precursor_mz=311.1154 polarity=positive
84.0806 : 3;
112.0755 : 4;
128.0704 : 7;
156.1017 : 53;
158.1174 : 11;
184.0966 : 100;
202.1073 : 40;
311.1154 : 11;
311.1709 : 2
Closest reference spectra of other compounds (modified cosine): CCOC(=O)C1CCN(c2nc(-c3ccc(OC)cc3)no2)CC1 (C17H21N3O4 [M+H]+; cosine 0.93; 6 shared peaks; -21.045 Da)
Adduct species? [M+H]+
Which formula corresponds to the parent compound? C15H19ClN2O3
Determine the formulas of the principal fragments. 184.0966 C9H14NO3+, 158.1174 C8H16NO2+, 156.1017 C8H14NO2+
Anything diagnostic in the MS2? 84.0806 = tetrahydropyridinium (piperidine type)
Index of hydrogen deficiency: 7
Key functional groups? ester; urea; benzene ring; piperidine; aryl chloride
Can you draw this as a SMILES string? CCOC(=O)C1CCN(C(=O)Nc2ccccc2Cl)CC1
Which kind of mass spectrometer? Orbitrap ID-X
Collision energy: NCE 15
